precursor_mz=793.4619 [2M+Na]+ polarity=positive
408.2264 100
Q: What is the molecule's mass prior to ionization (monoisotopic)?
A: 385.2365
Q: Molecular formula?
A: C22H31N3O3
Q: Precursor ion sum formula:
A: C44H62N6NaO6+
Q: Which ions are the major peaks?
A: 408.2264 C22H31N3NaO3+
Q: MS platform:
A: Bruker timsTOF Pro 2
Q: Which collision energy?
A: 20 eV
Q: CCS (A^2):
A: 282.2
